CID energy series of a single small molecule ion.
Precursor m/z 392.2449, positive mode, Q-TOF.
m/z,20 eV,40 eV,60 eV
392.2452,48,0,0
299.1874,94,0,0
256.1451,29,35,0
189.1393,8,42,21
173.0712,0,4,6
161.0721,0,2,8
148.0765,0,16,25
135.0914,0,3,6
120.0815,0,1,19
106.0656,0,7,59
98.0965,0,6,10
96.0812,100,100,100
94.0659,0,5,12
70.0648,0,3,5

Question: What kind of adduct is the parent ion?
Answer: [M+H]+
Question: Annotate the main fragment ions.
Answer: 299.1874 C17H23N4O+; 256.1451 C15H18N3O+; 189.1393 C12H17N2+; 120.0815 C8H10N+; 106.0656 C7H8N+; 98.0965 C6H12N+; 96.0812 C6H10N+; 94.0659 C6H8N+
Question: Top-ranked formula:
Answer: C23H29N5O
Question: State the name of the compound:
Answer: 9-methyl-2-{[methyl({1-[2-(pyridin-4-yl)ethyl]piperidin-4-yl})amino]methyl}-4H-pyrido[1,2-a]pyrimidin-4-one
Question: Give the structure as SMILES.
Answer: Cc1cccn2c(=O)cc(CN(C)C3CCN(CCc4ccncc4)CC3)nc12
